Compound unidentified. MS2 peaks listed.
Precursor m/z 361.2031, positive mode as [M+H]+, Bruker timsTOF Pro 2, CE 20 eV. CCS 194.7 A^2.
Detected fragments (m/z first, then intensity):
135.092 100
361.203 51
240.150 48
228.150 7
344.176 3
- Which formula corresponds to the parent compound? C22H24N4O
- What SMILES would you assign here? O=C(Nc1ccccc1)C(NCc1cc2n(n1)CCCC2)c1ccccc1
